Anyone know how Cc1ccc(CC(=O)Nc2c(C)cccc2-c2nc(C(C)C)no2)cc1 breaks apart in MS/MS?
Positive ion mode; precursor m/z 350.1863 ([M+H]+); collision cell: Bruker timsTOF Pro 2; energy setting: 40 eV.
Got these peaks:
TALL [>30%]: 105.0702, 134.0602
MEDIUM [5-30%]: 121.0766, 132.0448, 133.0761, 149.0712, 175.1232, 218.1295
SHORT [<5%]: 77.0391, 79.0549, 103.0548
Ion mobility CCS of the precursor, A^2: 183.5
